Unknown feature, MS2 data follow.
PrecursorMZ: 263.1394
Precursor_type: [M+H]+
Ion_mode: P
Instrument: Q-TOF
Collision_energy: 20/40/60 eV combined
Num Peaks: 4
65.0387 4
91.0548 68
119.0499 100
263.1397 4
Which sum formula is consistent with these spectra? C14H18N2O3
What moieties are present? amide; benzene ring; morpholine
Library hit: N-methyl-4-(2-methylbenzoyl)morpholine-2-carboxamide
What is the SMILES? CNC(=O)C1CN(C(=O)c2ccccc2C)CCO1
